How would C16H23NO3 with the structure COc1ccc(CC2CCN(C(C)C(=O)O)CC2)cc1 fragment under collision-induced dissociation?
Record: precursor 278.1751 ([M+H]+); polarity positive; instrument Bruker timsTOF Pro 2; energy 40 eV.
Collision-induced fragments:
M/Z          Height       assignment
84.081       14           C5H10N+
91.055       5            C7H7+
96.082       8            C6H10N+
110.097      11           C7H12N+
111.105      9            C7H13N+
121.065      75           C8H9O+
124.113      12           C8H14N+
147.081      9            C10H11O+
160.088      5            C11H12O+
161.096      6            C11H13O+
175.112      10           C12H15O+
232.170      100          C15H22NO+
Collision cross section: 172.5
